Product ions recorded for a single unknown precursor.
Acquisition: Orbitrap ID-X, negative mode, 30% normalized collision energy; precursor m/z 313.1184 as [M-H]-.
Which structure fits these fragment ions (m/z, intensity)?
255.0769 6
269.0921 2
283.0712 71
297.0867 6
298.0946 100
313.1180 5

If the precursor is [M-H]-, then M = 313.1184 + 1.0073 = 314.1257 Da.
Of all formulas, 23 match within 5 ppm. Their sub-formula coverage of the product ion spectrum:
C9H22N4O6S -1.0 ppm, 100%
C17H18N2O4 -3.1 ppm, 100%
C8H20FN6O4P -3.5 ppm, 100%
Rather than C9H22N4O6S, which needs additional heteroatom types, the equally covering C17H18N2O4 is selected (-3.1 ppm, RDBE 10).
Fragment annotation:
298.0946 C16H14N2O4-, loss of a methyl radical (CH3)
297.0867 C16H13N2O4-, loss of CH4
283.0712 C15H11N2O4-, loss of C2H6
255.0769 C14H11N2O3-, loss of C3H6O
Is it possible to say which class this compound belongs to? Pyridoindoles
Taken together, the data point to DMCM (C17H18N2O4; CCc1c(C(=O)OC)ncc2[nH]c3cc(OC)c(OC)cc3c12).
